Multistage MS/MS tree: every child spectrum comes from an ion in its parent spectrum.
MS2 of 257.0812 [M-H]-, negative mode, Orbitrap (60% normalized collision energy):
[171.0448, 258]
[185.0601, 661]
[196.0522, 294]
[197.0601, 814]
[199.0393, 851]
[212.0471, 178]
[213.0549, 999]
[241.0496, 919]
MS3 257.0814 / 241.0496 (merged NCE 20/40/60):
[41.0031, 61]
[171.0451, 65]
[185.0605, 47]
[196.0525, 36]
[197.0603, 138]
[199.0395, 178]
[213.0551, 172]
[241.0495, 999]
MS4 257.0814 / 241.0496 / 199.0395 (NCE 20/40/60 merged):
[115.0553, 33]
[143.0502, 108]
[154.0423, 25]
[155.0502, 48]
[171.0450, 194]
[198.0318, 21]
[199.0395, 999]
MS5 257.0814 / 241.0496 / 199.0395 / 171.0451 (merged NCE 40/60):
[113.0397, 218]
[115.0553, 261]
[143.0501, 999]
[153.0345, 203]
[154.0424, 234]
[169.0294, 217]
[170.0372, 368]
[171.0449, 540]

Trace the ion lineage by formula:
C15H13O4-, minus CH4 gives C14H9O4-, minus C2H2O gives C12H7O3-, minus CO gives C11H7O2-
1. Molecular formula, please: C15H14O4
2. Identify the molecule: Isorhapontigenin
3. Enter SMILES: COc1cc(C=Cc2cc(O)cc(O)c2)ccc1O
